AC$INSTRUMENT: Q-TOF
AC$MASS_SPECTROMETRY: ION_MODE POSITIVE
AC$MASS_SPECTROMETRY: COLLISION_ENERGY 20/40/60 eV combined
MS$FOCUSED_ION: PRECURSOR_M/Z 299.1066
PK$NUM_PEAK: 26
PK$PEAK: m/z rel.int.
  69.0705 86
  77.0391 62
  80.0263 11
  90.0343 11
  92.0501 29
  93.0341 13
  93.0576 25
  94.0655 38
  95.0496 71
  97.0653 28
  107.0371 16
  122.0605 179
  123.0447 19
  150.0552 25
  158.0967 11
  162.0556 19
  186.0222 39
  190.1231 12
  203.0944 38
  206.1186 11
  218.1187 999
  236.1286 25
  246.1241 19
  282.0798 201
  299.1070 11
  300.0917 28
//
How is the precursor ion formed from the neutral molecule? [M+H]+
Candidate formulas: C13H15F5O2 (+0.3 ppm), C13H18N2O4S (+2.0 ppm), C12H20ClFO5 (+3.3 ppm), C15H16F2O4 (-7.9 ppm); 43 CHNOPSFCl formulas within 10 ppm
Predicted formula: C13H18N2O4S
Which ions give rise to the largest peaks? 282.0798 C13H16NO4S+, 218.1187 C13H16NO2+, 122.0605 C7H8NO+
What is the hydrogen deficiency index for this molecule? 6
Identify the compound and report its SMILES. COc1ccc(S(N)(=O)=O)cc1NC(=O)C1CCCC1
